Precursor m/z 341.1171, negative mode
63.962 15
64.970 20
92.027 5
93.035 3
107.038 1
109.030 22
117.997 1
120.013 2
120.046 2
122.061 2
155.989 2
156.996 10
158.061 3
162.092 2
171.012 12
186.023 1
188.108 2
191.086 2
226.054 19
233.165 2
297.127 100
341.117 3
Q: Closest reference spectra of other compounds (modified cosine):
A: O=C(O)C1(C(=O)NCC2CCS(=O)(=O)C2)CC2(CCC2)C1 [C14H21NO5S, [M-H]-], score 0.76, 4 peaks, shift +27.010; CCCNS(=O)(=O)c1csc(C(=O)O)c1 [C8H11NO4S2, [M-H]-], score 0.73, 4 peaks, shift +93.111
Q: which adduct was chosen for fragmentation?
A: [M-H]-
Q: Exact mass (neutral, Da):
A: 342.1249
Q: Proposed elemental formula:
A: C15H22N2O5S
Q: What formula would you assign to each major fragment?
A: 297.127 C14H21N2O3S-, 226.054 C10H12NO3S-, 109.030 C6H5O2-, 64.970 HO2S-, 63.962 O2S-
Q: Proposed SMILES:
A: COc1ccc(C(=O)O)c(S(=O)(=O)NCC2CC(N(C)C)C2)c1
Q: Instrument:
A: Orbitrap ID-X, MSn scans merged into one pseudo-MS2
Q: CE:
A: stepped or merged NCE 20/30/40/60
